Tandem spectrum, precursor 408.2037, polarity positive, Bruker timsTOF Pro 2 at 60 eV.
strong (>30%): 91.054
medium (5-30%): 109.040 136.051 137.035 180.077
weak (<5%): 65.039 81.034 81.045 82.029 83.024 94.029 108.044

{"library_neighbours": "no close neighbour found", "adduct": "[M+H]+", "candidate_formulas": "C22H25N5O3 (+1.7 ppm), C14H30ClN9OS (-4.5 ppm), C11H31Cl2N9O3 (+9.2 ppm); 86 CHNOPSFCl formulas within 10 ppm", "formula": "C22H25N5O3", "fragments": "180.077 C8H10N3O2+; 137.035 C6H5N2O2+; 136.051 C6H6N3O+; 109.040 C5H5N2O+; 91.054 C7H7+", "rdbe": "13", "smiles": "COc1ccc(C(=O)N2CCOCC2c2c(C)nn(Cc3ccccc3)c2C)nn1"}
